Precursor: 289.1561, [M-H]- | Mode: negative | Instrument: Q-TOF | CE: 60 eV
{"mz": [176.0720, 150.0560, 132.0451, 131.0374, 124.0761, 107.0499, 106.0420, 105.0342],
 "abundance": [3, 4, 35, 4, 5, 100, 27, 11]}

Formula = C16H22N2O3
Smiles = CNC(=O)C1CCC(NC(=O)c2cccc(C)c2O)CC1
